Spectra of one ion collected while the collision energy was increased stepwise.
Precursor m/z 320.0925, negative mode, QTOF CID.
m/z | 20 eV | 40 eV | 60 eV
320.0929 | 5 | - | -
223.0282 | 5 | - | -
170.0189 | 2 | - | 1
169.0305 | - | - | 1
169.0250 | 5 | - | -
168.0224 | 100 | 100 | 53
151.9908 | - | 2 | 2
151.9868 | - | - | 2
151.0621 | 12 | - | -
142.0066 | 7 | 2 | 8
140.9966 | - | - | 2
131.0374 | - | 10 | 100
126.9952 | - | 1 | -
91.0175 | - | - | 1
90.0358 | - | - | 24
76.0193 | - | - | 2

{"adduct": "[M-H]-", "formula": "C14H16ClN5O2", "smiles": "CC(C)c1nnnn1CC(=O)N1CCOc2c(Cl)cccc21"}
